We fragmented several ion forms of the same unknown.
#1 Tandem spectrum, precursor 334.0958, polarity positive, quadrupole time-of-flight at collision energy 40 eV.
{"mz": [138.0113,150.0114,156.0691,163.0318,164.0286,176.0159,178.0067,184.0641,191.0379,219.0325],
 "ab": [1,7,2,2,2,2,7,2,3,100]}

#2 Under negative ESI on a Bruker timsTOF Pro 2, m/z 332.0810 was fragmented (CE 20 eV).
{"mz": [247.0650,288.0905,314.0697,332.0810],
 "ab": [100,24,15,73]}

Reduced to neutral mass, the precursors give 333.0885 from 334.0958 as [M+H]+, 333.0883 from 332.0810 as [M-H]-.
Question: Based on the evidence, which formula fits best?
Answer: C16H16ClN3O3
Question: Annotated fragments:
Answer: from the [M-H]- precursor, 314.0697 C16H13ClN3O2-, 288.0905 C15H15ClN3O-, 247.0650 C13H12ClN2O-
Question: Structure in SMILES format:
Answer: Cc1nn(-c2ccc(Cl)cc2)cc1C(=O)N1CCCC1C(=O)O
